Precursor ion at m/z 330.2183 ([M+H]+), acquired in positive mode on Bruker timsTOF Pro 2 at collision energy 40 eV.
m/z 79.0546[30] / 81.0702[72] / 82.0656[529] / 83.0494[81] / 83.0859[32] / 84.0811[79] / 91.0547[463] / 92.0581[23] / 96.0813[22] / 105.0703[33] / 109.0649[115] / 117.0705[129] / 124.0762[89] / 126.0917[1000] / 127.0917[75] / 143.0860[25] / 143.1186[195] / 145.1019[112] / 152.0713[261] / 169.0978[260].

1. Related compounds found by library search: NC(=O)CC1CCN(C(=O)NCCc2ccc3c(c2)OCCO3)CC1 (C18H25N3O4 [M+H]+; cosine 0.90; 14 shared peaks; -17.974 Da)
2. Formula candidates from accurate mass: C12H27N9S (0.0 ppm), C14H30F3N3S (-0.7 ppm), C19H27N3O2 (+2.1 ppm), C14H28ClN7 (+4.7 ppm), C16H28F5N (-9.6 ppm); 19 CHNOPSFCl formulas within 10 ppm
3. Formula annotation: C19H27N3O2
4. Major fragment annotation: 126.0917 C7H12NO+; 91.0547 C7H7+; 82.0656 C5H8N+
5. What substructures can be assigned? amide; urea; benzene ring; piperidine
6. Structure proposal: NC(=O)CC1CCN(C(=O)NC(Cc2ccccc2)C2CC2)CC1
7. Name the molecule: 4-(carbamoylmethyl)-N-(1-cyclopropyl-2-phenylethyl)piperidine-1-carboxamide
